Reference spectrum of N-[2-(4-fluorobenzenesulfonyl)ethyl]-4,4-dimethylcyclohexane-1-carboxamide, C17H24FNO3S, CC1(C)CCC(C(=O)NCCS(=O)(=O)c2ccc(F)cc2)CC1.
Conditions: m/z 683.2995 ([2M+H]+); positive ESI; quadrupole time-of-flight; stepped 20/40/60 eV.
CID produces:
69.070 / 0.10; 111.118 / 1.00; 206.043 / 0.11
